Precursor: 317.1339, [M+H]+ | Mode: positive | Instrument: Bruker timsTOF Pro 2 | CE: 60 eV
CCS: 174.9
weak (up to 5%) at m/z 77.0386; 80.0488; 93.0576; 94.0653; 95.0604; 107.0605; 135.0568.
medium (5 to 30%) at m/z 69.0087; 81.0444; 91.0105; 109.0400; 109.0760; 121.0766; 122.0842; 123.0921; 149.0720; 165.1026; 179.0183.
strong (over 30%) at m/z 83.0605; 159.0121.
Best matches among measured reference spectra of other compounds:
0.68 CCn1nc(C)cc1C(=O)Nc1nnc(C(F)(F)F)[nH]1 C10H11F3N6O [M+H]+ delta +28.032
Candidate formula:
C12H15F3N6O
Write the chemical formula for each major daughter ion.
159.0121 C4HF2N4O+; 123.0921 C7H11N2+; 83.0605 C4H7N2+
Best-matching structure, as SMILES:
n1nc(NC(=O)c2cc(C(C)(C)C)nn2C)[nH]c1C(F)(F)F
